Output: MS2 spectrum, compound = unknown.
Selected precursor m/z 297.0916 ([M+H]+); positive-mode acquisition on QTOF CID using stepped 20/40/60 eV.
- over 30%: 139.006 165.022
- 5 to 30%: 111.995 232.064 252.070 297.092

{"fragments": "252.070 C12H12ClFN3+; 232.064 C12H11ClN3+; 165.022 C8H6ClN2+", "neutral_losses": "CH3NO (formamide (or NH3 + CO)) to 252.070", "formula": "C13H14ClFN4O", "smiles": "NC(=O)C1CC(F)CN1Cc1cn2cc(Cl)ccc2n1"}
